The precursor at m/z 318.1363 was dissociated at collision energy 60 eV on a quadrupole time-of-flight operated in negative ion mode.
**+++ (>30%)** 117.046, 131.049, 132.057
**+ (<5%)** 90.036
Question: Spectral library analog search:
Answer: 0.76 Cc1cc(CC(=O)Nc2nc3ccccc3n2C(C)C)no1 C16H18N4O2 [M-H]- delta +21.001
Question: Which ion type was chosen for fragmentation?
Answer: [M-H]-
Question: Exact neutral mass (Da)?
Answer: 319.1433
Question: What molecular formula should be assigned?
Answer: C18H17N5O
Question: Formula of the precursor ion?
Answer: C18H16N5O-
Question: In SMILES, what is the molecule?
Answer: CCCn1c(NC(=O)c2n[nH]c3ccccc23)nc2ccccc21
